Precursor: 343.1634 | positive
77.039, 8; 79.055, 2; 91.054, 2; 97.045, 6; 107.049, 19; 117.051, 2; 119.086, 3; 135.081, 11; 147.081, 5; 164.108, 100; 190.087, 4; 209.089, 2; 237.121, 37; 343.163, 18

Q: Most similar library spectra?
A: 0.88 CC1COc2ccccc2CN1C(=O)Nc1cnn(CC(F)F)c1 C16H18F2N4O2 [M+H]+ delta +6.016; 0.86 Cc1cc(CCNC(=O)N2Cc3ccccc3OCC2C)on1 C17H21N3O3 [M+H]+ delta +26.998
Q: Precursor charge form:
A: [M+H]+
Q: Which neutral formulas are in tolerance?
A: C12H27FN4O2S2 (+0.5 ppm), C17H21F3N2O2 (+1.8 ppm), C16H32Cl2OS (+3.0 ppm), C15H32ClO2PS (+3.5 ppm), C9H20F2N8O4 (-4.2 ppm); 55 CHNOPSFCl formulas within 10 ppm
Q: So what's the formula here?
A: C17H21F3N2O2
Q: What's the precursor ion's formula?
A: C17H22F3N2O2+
Q: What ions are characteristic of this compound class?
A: 91.054 = benzyl/tropylium; 77.039 = phenyl
Q: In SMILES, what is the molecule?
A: CC1COc2ccccc2CN1C(=O)NCC1(C(F)(F)F)CCC1
Q: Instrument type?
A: Bruker timsTOF Pro 2
Q: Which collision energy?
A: stepped 20/40/60 eV
Q: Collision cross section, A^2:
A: 170.4
